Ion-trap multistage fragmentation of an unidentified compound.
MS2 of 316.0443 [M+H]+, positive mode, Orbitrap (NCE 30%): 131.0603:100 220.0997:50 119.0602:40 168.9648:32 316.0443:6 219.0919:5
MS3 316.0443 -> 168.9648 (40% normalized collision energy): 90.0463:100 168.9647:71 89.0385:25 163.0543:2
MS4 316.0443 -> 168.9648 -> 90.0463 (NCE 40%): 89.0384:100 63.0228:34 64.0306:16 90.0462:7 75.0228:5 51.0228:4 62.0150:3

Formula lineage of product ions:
C15H15BrN3+ -(C8H9N3)-> C7H6Br+ -(Br)-> C7H6+
- What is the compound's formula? C15H14BrN3
- Proposed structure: Brc1ccc(CNCc2nc3ccccc3[nH]2)cc1
